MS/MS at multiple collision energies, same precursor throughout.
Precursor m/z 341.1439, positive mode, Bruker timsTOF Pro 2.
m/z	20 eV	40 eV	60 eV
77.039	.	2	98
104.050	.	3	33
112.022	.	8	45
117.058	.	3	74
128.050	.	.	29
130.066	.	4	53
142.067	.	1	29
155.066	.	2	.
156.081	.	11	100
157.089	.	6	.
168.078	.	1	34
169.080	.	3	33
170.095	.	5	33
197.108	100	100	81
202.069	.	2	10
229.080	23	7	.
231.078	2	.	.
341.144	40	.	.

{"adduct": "[M+H]+", "formula": "C18H20N4OS", "smiles": "Cc1nnc(C(C)SCc2nn(-c3ccccc3)c3c2CCC3)o1"}
